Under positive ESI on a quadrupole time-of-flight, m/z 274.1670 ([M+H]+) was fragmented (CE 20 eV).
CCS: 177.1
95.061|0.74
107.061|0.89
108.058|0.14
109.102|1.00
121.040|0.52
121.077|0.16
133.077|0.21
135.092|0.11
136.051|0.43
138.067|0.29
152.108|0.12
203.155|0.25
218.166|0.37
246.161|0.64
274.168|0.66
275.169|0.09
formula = C14H19N5O
groups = amide; pyridine
smiles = CC1(C)CCC(NC(=O)c2ccc3nnnn3c2)CC1
